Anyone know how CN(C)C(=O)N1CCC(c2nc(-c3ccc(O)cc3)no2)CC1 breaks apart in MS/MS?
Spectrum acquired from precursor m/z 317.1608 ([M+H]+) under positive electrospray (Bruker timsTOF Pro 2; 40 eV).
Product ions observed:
161.0353 999 C8H5N2O2+
133.0403 483 C7H5N2O+
72.0449 61 C3H6NO+
